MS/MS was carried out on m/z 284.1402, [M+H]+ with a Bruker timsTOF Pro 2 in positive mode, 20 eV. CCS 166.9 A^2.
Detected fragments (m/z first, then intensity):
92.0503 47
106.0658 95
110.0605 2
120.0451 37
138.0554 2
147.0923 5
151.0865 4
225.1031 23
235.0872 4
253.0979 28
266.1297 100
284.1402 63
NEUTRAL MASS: 283.1321
PRECURSOR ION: C16H18N3O2+
FRAGMENTS: 266.1297 C16H16N3O+; 253.0979 C15H13N2O2+; 235.0872 C15H11N2O+; 225.1031 C14H13N2O+; 147.0923 C9H11N2+; 120.0451 C7H6NO+; 106.0658 C7H8N+; 92.0503 C6H6N+
NEUTRAL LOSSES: H2O (water) to 266.1297, CH5N (methylamine) to 253.0979
FORMULA: C16H17N3O2
RDBE: 10
GROUPS: amide, benzene ring, pyridine
SMILES: CNC(=O)Cc1ccc(NC(=O)c2cccc(C)n2)cc1
NAME: 6-methyl-N-{4-[(methylcarbamoyl)methyl]phenyl}pyridine-2-carboxamide
